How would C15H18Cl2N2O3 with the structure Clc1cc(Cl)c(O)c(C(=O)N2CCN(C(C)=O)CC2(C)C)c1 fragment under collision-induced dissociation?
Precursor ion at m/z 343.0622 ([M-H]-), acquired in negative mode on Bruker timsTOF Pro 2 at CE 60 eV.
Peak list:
# Ion m/z	relative abundance
89.0029	34
112.0771	5
124.9805	100
131.9542	43
158.9405	8
159.9478	28
160.9563	94
173.9645	4
185.9512	26
202.9678	5
211.9668	4
229.9779	20
CCS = 177.3
